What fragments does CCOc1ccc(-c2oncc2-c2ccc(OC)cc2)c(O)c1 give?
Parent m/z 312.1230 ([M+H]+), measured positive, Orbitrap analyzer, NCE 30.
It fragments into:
312.124 <493> / 284.129 <154> / 283.122 <220> / 165.055 <1000>
137.023 <563> / 135.044 <204>
